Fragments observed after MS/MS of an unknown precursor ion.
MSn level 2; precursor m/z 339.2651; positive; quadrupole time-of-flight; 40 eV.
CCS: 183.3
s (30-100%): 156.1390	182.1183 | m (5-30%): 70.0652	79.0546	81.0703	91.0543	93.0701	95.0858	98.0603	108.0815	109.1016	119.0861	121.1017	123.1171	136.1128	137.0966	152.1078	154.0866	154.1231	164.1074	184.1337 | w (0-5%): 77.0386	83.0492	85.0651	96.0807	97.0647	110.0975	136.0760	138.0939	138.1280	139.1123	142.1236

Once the [M+H]+ adduct is accounted for, M = 339.2651 - 1.0073 = 338.2578 Da.
Exam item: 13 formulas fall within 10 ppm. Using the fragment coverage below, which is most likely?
C12H34N8OS +0.6 ppm, 45%
C19H34N2O3 +2.6 ppm, 99%
C17H31FN6 -4.7 ppm, 40%
C24H34O -9.3 ppm, 28%
Top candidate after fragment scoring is C19H34N2O3 at +2.6 ppm with RDBE 4.
Product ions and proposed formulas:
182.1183 C10H16NO2+, loss of C9H19NO
156.1390 C9H18NO+, loss of C10H17NO2
154.1231 C9H16NO+, loss of C10H19NO2
137.0966 C9H13O+, loss of C10H22N2O2
136.1128 C9H14N+, loss of C10H21NO3
119.0861 C9H11+, loss of C10H24N2O3
108.0815 C7H10N+, loss of C12H25NO3
98.0603 C5H8NO+, loss of C14H27NO2
93.0701 C7H9+, loss of C12H26N2O3
Each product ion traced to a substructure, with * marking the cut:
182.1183 *C(=O)N1CCCC1C1CCOCC1
156.1390 *NCC1CCCOC1C(C)C
154.1231 *N1CCCC1C1CCOCC1
137.0966 *CCCC(*)C1CCOCC1
Taken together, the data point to 2-(oxan-4-yl)-N-{[2-(propan-2-yl)oxan-3-yl]methyl}pyrrolidine-1-carboxamide (C19H34N2O3; CC(C)C1OCCCC1CNC(=O)N1CCCC1C1CCOCC1).
